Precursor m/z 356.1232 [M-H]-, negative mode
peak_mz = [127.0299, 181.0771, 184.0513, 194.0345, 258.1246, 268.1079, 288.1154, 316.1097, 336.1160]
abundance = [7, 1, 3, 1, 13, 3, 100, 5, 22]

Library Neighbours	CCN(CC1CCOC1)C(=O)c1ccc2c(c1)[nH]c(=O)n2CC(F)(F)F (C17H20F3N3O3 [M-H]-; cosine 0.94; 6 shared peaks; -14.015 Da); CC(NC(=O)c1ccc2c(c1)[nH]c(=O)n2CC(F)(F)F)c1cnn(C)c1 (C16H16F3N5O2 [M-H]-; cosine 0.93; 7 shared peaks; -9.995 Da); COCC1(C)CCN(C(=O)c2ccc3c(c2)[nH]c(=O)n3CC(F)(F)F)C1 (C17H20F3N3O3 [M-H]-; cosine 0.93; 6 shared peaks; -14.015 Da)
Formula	C16H18F3N3O3
Rdbe	8
Smiles	CN(CC1CCCO1)C(=O)c1ccc2c(c1)[nH]c(=O)n2CC(F)(F)F
Instrument	Bruker timsTOF Pro 2
Collision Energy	40 eV
Ccs	183.1
